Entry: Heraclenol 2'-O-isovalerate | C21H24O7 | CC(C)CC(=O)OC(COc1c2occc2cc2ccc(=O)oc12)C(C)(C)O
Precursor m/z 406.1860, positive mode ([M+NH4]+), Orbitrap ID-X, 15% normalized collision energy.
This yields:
(389.1596 2.8%) C21H25O7+, (371.1486 78.9%) C21H23O6+, (287.0917 27.9%) C16H15O5+, (269.0810 100.0%) C16H13O4+, (241.0861 13.4%) C15H13O3+, (203.0341 9.4%) C11H7O4+, (169.1225 16.4%) C10H17O2+, (85.0649 2.0%) C5H9O+
